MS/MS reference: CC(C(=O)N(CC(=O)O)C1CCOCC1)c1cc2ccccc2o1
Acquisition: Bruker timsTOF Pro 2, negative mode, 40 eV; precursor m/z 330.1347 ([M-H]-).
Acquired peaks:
96.044:2 = C5H6NO-;143.050:22 = C10H7O-;145.066:4 = C10H9O-;158.082:100 = C7H12NO3-;171.045:8 = C11H7O2-
CCS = 198.3
